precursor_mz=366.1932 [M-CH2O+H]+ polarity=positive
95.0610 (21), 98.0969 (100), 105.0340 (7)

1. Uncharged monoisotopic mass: 395.1976
2. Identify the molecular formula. C20H30ClN3O3
3. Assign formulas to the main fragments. 105.0340 C7H5O+; 98.0969 C6H12N+; 95.0610 C5H7N2+
4. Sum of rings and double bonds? 7
5. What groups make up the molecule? amide, alcohol, tertiary amine, aniline nitrogen, benzene ring, piperidine, aryl chloride
6. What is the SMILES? CC(O)CN1CCC(CN(C)C(=O)CN2CCOc3ccc(Cl)cc32)CC1
7. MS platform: Bruker timsTOF Pro 2
8. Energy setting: 40 eV
9. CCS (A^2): 198.5
